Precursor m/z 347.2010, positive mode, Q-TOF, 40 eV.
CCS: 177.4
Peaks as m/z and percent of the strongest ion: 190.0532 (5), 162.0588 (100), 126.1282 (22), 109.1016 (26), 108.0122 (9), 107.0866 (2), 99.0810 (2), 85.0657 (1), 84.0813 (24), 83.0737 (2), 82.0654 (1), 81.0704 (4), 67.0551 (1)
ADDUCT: [M+H]+
NEUTRAL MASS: 346.1926
PRECURSOR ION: C16H31N2O4S+
FRAGMENTS: 162.0588 C6H12NO2S+, 109.1016 C8H13+, 84.0813 C5H10N+
DIAGNOSTIC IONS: 84.0813 = tetrahydropyridinium (piperidine type)
FORMULA: C16H30N2O4S
RDBE: 3
GROUPS: amide, methoxy, sulfonamide, piperidine
SMILES: CCC1(CC)C(NC(=O)C2CCCN(S(C)(=O)=O)C2)CC1OC
NAME: N-(2,2-diethyl-3-methoxycyclobutyl)-1-methanesulfonylpiperidine-3-carboxamide
